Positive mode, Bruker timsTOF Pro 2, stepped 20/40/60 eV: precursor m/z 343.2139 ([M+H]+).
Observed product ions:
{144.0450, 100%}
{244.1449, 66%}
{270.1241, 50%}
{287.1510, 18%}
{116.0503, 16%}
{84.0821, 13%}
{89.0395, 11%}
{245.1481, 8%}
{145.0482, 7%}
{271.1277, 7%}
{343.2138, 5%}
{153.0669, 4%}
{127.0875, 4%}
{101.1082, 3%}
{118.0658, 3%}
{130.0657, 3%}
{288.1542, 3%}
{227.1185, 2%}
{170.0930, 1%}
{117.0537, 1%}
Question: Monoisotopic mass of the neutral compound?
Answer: 342.2056
Question: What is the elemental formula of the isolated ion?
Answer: C19H27N4O2+
Question: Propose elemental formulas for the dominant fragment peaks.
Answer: 270.1241 C15H16N3O2+, 244.1449 C14H18N3O+, 144.0450 C9H6NO+
Question: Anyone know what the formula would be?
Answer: C19H26N4O2
Question: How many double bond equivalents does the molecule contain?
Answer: 9
Question: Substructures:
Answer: amide, urea, benzene ring, indole, piperidine
Question: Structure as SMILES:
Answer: CC(C)(C)NC(=O)N1CCC(NC(=O)c2cc3ccccc3[nH]2)CC1
Question: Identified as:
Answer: N-[1-(tert-butylcarbamoyl)piperidin-4-yl]-1H-indole-2-carboxamide
